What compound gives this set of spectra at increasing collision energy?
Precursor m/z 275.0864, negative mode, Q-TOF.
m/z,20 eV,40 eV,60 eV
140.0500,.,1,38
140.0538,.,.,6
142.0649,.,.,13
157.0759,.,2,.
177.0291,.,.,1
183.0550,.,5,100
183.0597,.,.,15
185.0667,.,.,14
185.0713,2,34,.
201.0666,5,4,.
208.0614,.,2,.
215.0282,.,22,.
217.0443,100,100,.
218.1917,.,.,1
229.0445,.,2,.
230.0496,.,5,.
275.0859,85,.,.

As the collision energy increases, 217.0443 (C11H9N2OS-) gives way to 183.0550 (C11H7N2O-) as the dominant ion.
Adduct	[M-H]-
Fragments	217.0443 C11H9N2OS-, 215.0282 C11H7N2OS-, 185.0713 C11H9N2O-, 183.0597 C8H11N2OS-, 183.0550 C11H7N2O-
Formula	C14H16N2O2S
Smiles	Cc1c(-c2ccccc2)[nH]c(SCCCO)nc1=O
